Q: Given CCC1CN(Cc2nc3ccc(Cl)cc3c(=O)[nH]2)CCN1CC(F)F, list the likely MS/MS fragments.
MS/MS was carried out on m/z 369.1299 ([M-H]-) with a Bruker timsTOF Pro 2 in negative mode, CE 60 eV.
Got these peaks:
TALL (>30%): 192.0093 / 193.0169. MEDIUM (5-30%): 191.0020 / 218.0124 / 220.0287. SHORT (<5%): 149.9986 / 156.0337 / 177.9945 / 275.0692.
